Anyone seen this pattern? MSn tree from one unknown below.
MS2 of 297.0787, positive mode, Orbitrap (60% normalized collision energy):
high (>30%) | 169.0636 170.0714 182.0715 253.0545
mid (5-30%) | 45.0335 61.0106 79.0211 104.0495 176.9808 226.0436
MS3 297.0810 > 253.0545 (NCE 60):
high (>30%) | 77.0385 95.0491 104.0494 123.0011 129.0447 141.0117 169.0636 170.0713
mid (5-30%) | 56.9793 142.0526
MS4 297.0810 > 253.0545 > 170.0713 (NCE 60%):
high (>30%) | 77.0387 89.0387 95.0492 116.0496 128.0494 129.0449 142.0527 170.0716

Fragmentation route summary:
C17H14ClN2O+ -(C2H4O)-> C15H10ClN2+
adduct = [M+H-2H2O]+
formula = C17H17ClN2O3
smiles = Cc1ccc(Cl)cc1NC(=O)c1ccnc(OC2CCOC2)c1
name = N-(5-chloro-2-methylphenyl)-2-(oxolan-3-yloxy)pyridine-4-carboxamide
